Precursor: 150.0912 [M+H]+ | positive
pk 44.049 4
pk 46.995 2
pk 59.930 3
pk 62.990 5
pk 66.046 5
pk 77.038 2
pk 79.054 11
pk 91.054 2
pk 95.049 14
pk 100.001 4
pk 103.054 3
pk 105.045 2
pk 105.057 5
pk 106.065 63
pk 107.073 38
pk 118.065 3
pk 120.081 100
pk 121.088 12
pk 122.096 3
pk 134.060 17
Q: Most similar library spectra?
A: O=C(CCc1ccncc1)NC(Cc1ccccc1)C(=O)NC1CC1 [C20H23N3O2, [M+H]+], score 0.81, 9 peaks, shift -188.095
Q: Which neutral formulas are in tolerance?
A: C9H11NO (-0.9 ppm)
Q: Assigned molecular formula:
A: C9H11NO
Q: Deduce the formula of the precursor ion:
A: C9H12NO+
Q: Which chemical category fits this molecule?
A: Benzoyl derivatives
Q: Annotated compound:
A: 4-(DIMETHYLAMINO)BENZALDEHYDE
Q: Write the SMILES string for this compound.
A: N(C)(C)c1ccc(C=O)cc1
Q: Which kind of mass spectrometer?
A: Orbitrap ID-X
Q: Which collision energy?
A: NCE 60
